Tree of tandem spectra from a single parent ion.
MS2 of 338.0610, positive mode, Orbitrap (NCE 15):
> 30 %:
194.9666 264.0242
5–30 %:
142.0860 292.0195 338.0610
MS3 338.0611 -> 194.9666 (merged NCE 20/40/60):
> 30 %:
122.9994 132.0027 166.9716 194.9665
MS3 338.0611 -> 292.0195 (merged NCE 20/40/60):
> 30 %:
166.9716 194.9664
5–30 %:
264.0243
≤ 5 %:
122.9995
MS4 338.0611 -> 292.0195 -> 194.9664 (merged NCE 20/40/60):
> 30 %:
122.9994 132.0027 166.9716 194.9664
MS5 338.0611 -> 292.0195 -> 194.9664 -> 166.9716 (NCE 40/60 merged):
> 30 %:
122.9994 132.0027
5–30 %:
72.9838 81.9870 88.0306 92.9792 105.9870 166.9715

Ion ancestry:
C16H17ClNO3S+ -(C7H13NO2)-> C9H4ClOS+
C16H17ClNO3S+ -(C2H6O)-> C14H11ClNO2S+ -(C5H7NO)-> C9H4ClOS+ -(CO)-> C8H4ClS+
1. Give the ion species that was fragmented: [M+H]+
2. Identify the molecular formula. C16H16ClNO3S
3. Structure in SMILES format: CCOC(=O)C1CCCN1C(=O)c1sc2ccccc2c1Cl
